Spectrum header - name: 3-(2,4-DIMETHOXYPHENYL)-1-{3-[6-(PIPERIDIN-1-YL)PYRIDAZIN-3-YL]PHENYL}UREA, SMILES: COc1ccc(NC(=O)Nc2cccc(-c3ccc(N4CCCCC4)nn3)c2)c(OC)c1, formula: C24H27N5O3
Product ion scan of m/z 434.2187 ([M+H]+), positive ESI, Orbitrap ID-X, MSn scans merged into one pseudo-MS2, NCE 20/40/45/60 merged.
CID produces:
strong (>30%): 281.1396 434.2183
medium (5-30%): 79.0289 84.0807 156.0679 171.0552 198.0660
weak (<5%): 154.0860 155.0601 181.0395 225.0771 255.1602
